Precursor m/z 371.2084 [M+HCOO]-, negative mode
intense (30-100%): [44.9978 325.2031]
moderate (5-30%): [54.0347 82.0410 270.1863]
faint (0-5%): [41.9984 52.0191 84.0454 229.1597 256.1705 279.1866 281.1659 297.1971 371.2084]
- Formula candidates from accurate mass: C19H34S2 (0.0 ppm), C19H26N4O (-1.4 ppm), C11H28ClFN8 (-2.3 ppm); 11 CHNOPSFCl formulas within 5 ppm
- Formula: C19H26N4O
- What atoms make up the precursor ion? C20H27N4O3-
- Elucidated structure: Cn1nncc1CNC(=O)c1ccc2c(c1)C(C)(C)CCC2(C)C
- Instrument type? Orbitrap ID-X, MSn scans merged into one pseudo-MS2
- Which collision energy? merged NCE 15/20/40/60
